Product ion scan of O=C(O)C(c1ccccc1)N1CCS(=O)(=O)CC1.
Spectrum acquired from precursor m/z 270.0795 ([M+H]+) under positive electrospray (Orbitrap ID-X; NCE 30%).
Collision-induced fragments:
# s (>30%)
107.049 [C7H7O+] 135.044 [C8H7O2+]
# m (5-30%)
79.054 [C6H7+] 136.042 [C4H10NO2S+] 224.074 [C11H14NO2S+]
# w (<5%)
95.049
